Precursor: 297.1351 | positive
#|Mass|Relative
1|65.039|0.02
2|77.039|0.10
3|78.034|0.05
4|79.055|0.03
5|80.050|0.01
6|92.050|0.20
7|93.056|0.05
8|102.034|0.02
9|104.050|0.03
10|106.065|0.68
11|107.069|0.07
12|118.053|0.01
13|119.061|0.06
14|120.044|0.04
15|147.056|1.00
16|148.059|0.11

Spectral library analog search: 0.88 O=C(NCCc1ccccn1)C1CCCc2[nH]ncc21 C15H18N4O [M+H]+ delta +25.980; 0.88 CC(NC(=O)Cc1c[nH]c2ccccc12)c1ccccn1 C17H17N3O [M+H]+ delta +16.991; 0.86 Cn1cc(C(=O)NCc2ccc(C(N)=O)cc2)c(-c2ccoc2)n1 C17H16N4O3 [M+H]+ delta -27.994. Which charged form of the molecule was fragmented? [M+H]+. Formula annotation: C16H16N4O2. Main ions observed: 147.056 C8H7N2O+; 119.061 C7H7N2+; 106.065 C7H8N+; 92.050 C6H6N+; 78.034 C5H4N+; 77.039 C6H5+. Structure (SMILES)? O=C(CCc1ccncc1)NCc1ccc2[nH]c(=O)[nH]c2c1. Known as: N-[(2-oxo-2,3-dihydro-1H-1,3-benzodiazol-5-yl)methyl]-3-(pyridin-4-yl)propanamide. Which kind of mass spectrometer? Bruker timsTOF Pro 2. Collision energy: 60 eV. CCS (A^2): 164.5.
